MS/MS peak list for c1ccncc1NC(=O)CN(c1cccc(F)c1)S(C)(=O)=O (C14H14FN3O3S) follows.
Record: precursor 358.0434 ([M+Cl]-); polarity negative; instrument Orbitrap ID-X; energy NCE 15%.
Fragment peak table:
-----
78.9853		8 CH3O2S-
228.0128		4
242.0726		11 C13H9FN3O-
244.0882		38 C13H11FN3O-
322.0657		100 C14H13FN3O3S-
-----
